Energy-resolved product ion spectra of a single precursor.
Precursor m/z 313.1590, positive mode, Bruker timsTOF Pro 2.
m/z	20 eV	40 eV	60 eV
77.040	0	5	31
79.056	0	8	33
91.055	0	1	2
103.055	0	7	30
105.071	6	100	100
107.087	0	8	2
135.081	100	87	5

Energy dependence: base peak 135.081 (C9H11O+) at low CE -> 105.071 (C8H9+) at high CE.
adduct	[M+NH4]+
fragments	135.081 C9H11O+, 105.071 C8H9+, 103.055 C8H7+, 79.056 C6H7+, 77.040 C6H5+
formula	C15H21NO3S
smiles	COc1ccc(C)cc1CS(=O)(=O)CCC(C)(C)C#N
